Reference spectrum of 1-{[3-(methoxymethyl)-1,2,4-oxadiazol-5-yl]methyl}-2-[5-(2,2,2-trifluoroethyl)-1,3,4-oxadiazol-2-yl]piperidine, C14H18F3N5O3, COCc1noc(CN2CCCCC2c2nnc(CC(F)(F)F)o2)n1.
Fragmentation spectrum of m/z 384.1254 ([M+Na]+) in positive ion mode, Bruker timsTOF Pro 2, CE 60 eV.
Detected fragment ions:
{166.097 : 3, 139.087 : 31, 124.077 : 2, 96.081 : 100, 94.065 : 4, 84.080 : 6, 81.058 : 6, 68.050 : 5}
